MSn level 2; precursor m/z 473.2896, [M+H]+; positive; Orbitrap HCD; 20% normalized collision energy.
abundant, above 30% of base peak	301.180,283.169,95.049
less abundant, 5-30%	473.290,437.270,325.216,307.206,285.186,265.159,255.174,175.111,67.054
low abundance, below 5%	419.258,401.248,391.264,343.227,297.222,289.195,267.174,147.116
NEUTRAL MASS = 472.2825
PRECURSOR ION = C28H41O6+
FRAGMENTS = 301.180 C19H25O3+; 283.169 C19H23O2+; 265.159 C19H21O+; 95.049 C6H7O+; 67.054 C5H7+
FORMULA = C28H40O6
RDBE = 9
CLASS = Lipids and lipid-like molecules / Steroids and steroid derivatives
NP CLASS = Terpenoids / Steroids
GROUPS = lactone, ketone, alcohol, epoxide, steroid-type tetracycle
SMILES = C12(C)C(=O)CCC(O)C13OC3CC1C3CCC(C(C)C4CC(C)=C(CO)C(=O)O4)C3(C)CCC12
NAME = Dihydrowithaferin A
